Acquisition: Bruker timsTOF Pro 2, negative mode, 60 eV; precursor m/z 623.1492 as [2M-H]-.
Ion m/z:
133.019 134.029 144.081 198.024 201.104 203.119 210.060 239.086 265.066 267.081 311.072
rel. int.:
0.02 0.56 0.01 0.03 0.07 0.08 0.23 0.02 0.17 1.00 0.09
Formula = C13H16N2O5S
Fragments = 267.081 C12H15N2O3S-, 210.060 C10H12NO2S-, 198.024 C8H8NO3S-, 134.029 C4H8NO2S-
Smiles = O=C(O)CNC(=O)c1cccc(S(=O)(=O)NCC2CC2)c1
Name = 2-({3-[(cyclopropylmethyl)sulfamoyl]phenyl}formamido)acetic acid
